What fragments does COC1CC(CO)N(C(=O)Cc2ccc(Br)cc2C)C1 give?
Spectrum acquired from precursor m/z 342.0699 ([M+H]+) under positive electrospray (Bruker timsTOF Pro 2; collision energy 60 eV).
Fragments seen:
{"productMz": [77.0391,78.0472,80.0500,82.0655,100.0763,103.0549,104.0626,182.9812], "RelativeIntensity": [2,11,3,6,5,17,42,100]}
Collision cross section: 170.7
